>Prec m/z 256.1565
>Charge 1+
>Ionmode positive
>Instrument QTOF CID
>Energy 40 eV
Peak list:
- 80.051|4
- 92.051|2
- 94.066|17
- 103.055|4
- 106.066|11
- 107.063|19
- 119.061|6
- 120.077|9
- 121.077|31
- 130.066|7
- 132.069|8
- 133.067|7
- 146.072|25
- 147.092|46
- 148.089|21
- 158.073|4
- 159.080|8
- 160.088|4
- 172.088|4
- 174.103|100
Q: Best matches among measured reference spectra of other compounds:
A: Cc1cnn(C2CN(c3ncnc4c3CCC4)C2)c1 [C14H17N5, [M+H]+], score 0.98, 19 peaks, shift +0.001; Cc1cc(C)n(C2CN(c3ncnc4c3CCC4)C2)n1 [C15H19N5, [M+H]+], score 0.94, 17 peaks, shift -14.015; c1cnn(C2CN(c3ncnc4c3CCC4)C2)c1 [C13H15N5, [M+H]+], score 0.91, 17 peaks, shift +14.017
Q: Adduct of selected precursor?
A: [M+H-H2O]+
Q: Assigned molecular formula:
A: C14H19N5O
Q: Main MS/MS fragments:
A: 174.103 C10H12N3+, 160.088 C9H10N3+, 159.080 C9H9N3+, 158.073 C9H8N3+, 146.072 C8H8N3+
Q: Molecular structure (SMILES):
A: Cc1cccc2c(NCCNC(=O)N(C)C)ncnc12
